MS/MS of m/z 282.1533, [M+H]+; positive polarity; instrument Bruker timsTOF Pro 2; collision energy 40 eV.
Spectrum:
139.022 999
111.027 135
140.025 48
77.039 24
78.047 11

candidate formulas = C10H18F3N5O (-1.1 ppm), C15H23NO2S (+3.8 ppm), C11H23NO7 (-5.1 ppm); 14 CHNOPSFCl formulas within 10 ppm
formula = C15H23NO2S
smiles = c1c(C)sc(C)c1C(=O)NCCCC1CCCCO1
